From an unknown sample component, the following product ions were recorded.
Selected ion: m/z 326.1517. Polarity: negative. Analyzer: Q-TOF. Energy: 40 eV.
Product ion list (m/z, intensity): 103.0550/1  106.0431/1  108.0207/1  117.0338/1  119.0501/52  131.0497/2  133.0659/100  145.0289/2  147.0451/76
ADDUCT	[M-H]-
FORMULA	C18H21N3O3
SMILES	C(C1CCCO1)n1cc(NC(=O)C2COc3ccccc3C2)cn1
NAME	N-{1-[(oxolan-2-yl)methyl]-1H-pyrazol-4-yl}-3,4-dihydro-2H-1-benzopyran-3-carboxamide
